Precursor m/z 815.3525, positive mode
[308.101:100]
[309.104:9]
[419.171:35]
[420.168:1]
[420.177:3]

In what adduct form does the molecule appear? [2M+Na]+
Formula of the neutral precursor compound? C21H24N4O4
Groups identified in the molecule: carboxylic acid; amide; benzene ring; piperidine; pyrazole
SMILES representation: O=C(Nc1cccc(C(=O)N2CCCCC2C(=O)O)c1)c1n[nH]c2c1CCCC2
Name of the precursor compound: 1-[3-(4,5,6,7-tetrahydro-1H-indazole-3-amido)benzoyl]piperidine-2-carboxylic acid
Instrument: Bruker timsTOF Pro 2
Collision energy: 60 eV
Collision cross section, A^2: 282.2
